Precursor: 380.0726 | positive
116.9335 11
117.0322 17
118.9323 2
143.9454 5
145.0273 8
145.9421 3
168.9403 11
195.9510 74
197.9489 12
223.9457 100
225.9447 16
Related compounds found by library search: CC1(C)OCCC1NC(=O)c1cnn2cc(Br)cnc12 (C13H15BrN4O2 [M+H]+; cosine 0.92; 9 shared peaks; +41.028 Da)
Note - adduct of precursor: [M+H]+
Predicted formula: C15H18BrN5O2
Annotated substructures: amide, piperidine, pyrazole, pyrimidine, aryl bromide
Proposed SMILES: CNC(=O)CC1CCN(C(=O)c2cnn3cc(Br)cnc23)CC1
MS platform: Bruker timsTOF Pro 2
Which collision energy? 60 eV
CCS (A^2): 180.5
